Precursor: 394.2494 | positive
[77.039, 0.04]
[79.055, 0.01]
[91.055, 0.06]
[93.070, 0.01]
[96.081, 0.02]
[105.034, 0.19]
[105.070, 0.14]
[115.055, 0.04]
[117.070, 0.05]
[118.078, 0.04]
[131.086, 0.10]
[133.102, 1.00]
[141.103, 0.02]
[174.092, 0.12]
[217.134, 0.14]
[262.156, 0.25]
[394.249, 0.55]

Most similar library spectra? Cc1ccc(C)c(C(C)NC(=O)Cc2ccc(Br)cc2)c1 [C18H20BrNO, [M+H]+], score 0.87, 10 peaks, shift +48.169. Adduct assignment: [M+H]+. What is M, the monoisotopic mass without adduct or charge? 393.2416. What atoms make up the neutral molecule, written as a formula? C24H31N3O2. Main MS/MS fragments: 262.156 C14H20N3O2+, 133.102 C10H13+, 105.034 C7H5O+. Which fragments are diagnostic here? 105.034 = benzoyl, 91.055 = benzyl/tropylium, 77.039 = phenyl. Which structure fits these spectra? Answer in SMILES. Cc1ccc(C(C)NC(=O)CN2CCC(NC(=O)c3ccccc3)CC2)cc1C. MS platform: Bruker timsTOF Pro 2. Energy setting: 20/40/60 eV combined. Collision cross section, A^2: 209.5.
